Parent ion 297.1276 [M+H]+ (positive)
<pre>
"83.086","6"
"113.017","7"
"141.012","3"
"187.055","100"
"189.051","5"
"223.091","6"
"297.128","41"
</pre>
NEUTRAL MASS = 296.1195
CANDIDATE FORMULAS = C22H16O (+0.7 ppm), C14H20N2O3S (+2.9 ppm), C13H22ClFO4 (+4.2 ppm), C9H21ClN6OS (+5.8 ppm), C11H18F2N2O5 (+6.6 ppm); 32 CHNOPSFCl formulas within 10 ppm
FORMULA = C14H20N2O3S
SMILES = N(C(=O)C1CCCCC1)c1nc(CC(=O)OCC)cs1
INSTRUMENT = Bruker timsTOF Pro 2
COLLISION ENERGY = 20 eV
CCS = 174.8
